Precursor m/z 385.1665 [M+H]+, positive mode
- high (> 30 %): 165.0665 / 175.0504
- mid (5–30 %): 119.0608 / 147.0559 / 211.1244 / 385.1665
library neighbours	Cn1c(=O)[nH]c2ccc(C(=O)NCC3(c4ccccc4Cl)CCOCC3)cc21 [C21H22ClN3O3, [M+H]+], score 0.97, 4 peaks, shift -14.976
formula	C20H21FN4O3
fragments	211.1244 C11H16FN2O+, 175.0504 C9H7N2O2+, 119.0608 C7H7N2+
rdbe	12
smiles	COc1cc(F)ccc1N1CCN(C(=O)c2ccc3[nH]c(=O)n(C)c3c2)CC1
instrument	Orbitrap ID-X
collision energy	merged NCE 15/20/30/60
